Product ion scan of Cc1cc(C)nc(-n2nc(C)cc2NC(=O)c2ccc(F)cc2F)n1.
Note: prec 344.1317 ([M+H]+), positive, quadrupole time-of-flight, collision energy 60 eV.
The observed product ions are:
large:
113.020 [C6H3F2+], 141.015 [C7H3F2O+]
medium:
140.031 [C7H4F2N+], 220.069 [C11H8F2N3+]
small:
107.060 [C6H7N2+]
